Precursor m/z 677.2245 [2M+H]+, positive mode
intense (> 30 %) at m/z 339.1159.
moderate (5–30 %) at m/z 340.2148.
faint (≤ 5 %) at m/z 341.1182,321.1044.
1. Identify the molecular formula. C16H16F2N2O4
2. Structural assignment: O=C(c1c(F)cccc1F)N1CCN(C(=O)C2(C(=O)O)CC2)CC1
3. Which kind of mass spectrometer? Bruker timsTOF Pro 2
4. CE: 20 eV
5. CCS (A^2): 246.4
